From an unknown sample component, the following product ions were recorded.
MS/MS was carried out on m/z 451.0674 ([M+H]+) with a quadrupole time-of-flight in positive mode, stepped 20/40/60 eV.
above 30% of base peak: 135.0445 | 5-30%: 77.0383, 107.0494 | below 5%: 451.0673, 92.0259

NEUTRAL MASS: 450.0590
PRECURSOR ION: C20H21BrFN2O4+
FRAGMENTS: 135.0445 C8H7O2+, 107.0494 C7H7O+, 77.0383 C6H5+
DIAGNOSTIC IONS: 135.0445 = methylenedioxybenzyl or methoxybenzoyl, 77.0383 = phenyl
FORMULA: C20H20BrFN2O4
RDBE: 11
GROUPS: amide, methoxy, benzene ring, piperazine, aryl fluoride, aryl bromide
SMILES: COc1ccc(C(=O)N2CCN(C(=O)COc3ccc(Br)cc3F)CC2)cc1
NAME: 2-(4-bromo-2-fluorophenoxy)-1-[4-(4-methoxybenzoyl)piperazin-1-yl]ethan-1-one
